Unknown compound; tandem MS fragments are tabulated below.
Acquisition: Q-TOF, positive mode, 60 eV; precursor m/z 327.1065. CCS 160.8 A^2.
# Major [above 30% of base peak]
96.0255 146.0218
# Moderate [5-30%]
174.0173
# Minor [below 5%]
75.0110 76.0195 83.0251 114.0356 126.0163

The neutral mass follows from [M+H]+ as 327.1065 - 1.0073 = 326.0992 Da.
Got 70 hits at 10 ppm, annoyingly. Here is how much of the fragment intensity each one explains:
C14H13F3N4O2 +0.5 ppm, 100%
C9H19FN6O2S2 -0.8 ppm, 100%
C11H14F4N4O3 -3.0 ppm, 100%
Peak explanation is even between C14H13F3N4O2 and C11H14F4N4O3. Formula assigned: C14H13F3N4O2 (+0.5 ppm, RDBE 9).
Peak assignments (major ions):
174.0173 C7H3F3NO+, loss of C7H11N3O
146.0218 C6H3F3N+, loss of C8H11N3O2
Our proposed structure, Cc1noc(C2CCN(C(=O)c3cccnc3C(F)(F)F)C2)n1, matches the formula C14H13F3N4O2.
